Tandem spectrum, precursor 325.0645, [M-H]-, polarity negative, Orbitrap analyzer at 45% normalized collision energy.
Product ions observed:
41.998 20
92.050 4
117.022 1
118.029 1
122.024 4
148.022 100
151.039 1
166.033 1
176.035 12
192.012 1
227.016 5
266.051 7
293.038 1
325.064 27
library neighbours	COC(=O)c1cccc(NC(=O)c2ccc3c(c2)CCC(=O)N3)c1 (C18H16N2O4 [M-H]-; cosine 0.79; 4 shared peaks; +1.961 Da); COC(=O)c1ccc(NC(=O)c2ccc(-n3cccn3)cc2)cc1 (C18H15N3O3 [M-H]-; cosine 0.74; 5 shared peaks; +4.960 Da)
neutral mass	326.0725
formula	C17H14N2O3S
diagnostic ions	41.998 = cyanate
name	4-[[(2-methyl-1,3-benzothiazol-6-yl)-oxomethyl]amino]benzoic acid methyl ester
smiles	COC(=O)c1ccc(NC(=O)c2ccc3nc(C)sc3c2)cc1
